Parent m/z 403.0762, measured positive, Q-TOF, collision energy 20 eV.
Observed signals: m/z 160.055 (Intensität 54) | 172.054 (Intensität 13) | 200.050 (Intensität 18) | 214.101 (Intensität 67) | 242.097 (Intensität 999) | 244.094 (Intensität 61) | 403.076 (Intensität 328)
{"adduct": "[M+H]+", "formula": "C16H20Cl2N4O2S", "smiles": "CCCn1c(O)nnc1SC(C(=O)Nc1cc(Cl)ccc1Cl)C(C)C"}
